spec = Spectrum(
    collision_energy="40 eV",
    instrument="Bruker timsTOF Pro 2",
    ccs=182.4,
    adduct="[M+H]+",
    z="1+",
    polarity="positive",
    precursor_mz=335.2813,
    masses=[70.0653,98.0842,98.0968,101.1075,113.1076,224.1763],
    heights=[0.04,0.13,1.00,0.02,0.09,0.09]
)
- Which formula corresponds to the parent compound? C19H34N4O
- Suggested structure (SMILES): CN1CCN(CC2CCN(C(=O)NCC3CC=CCC3)CC2)CC1
